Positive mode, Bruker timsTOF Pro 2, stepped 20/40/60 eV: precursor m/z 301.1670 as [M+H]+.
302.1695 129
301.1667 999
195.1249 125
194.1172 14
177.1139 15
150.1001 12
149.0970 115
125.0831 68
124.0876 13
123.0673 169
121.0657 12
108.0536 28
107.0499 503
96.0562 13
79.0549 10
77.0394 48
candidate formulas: C13H21FN4O3 (-0.2 ppm), C14H25N2O3P (-1.9 ppm), C16H20N4O2 (+3.7 ppm); 25 CHNOPSFCl formulas within 10 ppm
formula: C16H20N4O2
smiles: CC(C)(Cc1ccc(O)cc1)C(=O)N1CCn2ncnc2C1
